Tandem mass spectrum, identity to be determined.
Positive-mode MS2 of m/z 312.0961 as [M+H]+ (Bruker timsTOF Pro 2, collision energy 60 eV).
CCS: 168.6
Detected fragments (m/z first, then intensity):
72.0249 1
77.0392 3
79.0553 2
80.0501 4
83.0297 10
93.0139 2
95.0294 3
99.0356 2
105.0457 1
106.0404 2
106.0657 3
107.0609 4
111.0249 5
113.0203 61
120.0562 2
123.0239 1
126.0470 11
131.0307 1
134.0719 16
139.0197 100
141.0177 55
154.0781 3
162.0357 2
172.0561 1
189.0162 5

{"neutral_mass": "311.0882", "precursor_ion": "C14H13F3N3O2+", "fragments": "139.0197 C7H4FO2+; 113.0203 C6H3F2+; 83.0297 C5H4F+", "formula": "C14H12F3N3O2", "groups": "amide, benzene ring, pyrazole, aryl fluoride", "smiles": "O=C(c1c(F)cccc1OC(F)F)N1CCCc2n[nH]cc21"}
